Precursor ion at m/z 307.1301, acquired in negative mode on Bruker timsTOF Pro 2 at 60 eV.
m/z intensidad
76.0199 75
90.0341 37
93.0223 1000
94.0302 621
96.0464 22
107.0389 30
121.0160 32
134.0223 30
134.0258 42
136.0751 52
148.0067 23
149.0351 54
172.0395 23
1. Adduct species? [M-H]-
2. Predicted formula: C15H20N2O5
3. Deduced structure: CC(C)Oc1ccc(C(=O)N2CCCC(O)(C(=O)O)C2)cn1
4. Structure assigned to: 3-hydroxy-1-[6-(propan-2-yloxy)pyridine-3-carbonyl]piperidine-3-carboxylic acid
